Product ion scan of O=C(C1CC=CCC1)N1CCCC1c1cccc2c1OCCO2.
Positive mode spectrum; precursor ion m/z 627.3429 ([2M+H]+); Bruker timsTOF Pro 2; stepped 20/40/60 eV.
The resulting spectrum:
70.065(109)
81.072(57)
138.094(20)
187.075(31)
189.093(70)
206.120(39)
314.177(999)
